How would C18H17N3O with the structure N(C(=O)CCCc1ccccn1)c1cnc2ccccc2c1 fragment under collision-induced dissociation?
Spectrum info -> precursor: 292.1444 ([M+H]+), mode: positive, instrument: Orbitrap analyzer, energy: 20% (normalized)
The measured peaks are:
MAJOR (above 30% of base peak): [148.075]
MODERATE (5-30%): [120.080, 145.076, 292.145]
